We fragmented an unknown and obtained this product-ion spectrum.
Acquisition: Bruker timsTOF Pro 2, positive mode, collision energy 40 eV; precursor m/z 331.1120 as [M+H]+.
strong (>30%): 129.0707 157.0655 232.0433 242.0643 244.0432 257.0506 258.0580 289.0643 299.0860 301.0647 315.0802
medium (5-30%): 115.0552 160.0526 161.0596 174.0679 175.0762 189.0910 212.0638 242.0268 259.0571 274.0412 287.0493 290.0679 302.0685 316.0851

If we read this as [M+H]+, the neutral should be 331.1120 - 1.0073 = 330.1047 Da.
Tolerance 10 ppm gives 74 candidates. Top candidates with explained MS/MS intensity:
C15H12F2N6O +2.0 ppm, 78%
C17H18N2O3S +2.8 ppm, 87%
C12H19ClN6OS +5.3 ppm, 90%
C18H11FN6 +5.5 ppm, 76%
Equal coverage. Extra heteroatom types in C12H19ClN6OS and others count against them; C17H18N2O3S stands (+2.8 ppm, RDBE 10).
Peak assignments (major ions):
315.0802 C16H15N2O3S+, loss of CH4
301.0647 C15H13N2O3S+, loss of C2H6
299.0860 C16H15N2O2S+, loss of methanol (CH4O)
289.0643 C14H13N2O3S+, loss of C3H6
258.0580 C14H12NO2S+, loss of C3H7NO
257.0506 C14H11NO2S+, loss of C3H8NO
244.0432 C13H10NO2S+, loss of C4H9NO
242.0643 C14H12NOS+, loss of C3H7NO2
129.0707 C10H9+, loss of C7H10N2O3S
The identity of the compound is c1(O)c(CC=C)cc(C=Cc2ncc(C(=O)NC)s2)cc1OC, formula C17H18N2O3S.
